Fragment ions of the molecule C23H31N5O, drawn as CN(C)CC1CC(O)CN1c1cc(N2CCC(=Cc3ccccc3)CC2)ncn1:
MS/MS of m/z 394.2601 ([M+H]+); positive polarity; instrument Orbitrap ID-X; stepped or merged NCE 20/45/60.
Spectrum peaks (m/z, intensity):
strong (>30%): 394.2598 349.2020
medium (5-30%): 331.1917 205.1084 165.0770
weak (<5%): 320.1755 291.1608 279.1606 236.1183 187.0979
